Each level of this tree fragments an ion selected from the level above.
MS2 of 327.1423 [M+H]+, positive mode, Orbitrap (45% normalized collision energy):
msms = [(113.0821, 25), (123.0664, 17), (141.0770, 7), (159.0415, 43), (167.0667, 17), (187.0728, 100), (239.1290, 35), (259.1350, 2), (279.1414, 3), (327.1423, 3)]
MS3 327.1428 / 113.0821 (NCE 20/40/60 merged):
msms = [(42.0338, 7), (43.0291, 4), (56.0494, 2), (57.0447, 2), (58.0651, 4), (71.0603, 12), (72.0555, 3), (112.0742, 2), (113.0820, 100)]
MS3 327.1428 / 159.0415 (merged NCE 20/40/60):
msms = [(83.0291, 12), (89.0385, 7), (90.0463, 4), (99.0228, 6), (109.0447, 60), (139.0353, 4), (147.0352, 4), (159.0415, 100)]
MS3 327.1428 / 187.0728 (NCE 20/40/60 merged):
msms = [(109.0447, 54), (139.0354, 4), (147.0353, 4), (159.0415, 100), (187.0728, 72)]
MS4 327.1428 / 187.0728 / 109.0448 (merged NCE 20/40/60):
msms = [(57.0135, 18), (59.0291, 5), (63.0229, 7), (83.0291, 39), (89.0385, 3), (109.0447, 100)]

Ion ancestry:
C15H18F3N4O+, minus C11H9F3O gives C4H9N4+
C15H18F3N4O+, minus C5H8N4O gives C10H10F3+, minus C3H4F2 gives C7H6F+
1. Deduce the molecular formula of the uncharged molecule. C15H17F3N4O
2. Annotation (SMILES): Cc1nc(NC(=O)C(C)(C)c2cccc(C(F)(F)F)c2)nn1C
